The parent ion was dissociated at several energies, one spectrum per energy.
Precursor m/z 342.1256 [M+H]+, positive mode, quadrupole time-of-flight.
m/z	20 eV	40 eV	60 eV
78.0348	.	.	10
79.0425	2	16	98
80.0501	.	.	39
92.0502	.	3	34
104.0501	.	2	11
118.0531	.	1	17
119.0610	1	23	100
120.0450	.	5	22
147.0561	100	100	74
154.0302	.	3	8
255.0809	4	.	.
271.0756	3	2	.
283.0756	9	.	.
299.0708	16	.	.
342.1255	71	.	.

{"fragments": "299.0708 C15H10FN3O3+; 118.0531 C7H6N2+", "formula": "C18H16FN3O3", "smiles": "CCCOc1cc(F)ccc1NC(=O)c1cc(-c2ccncc2)on1"}
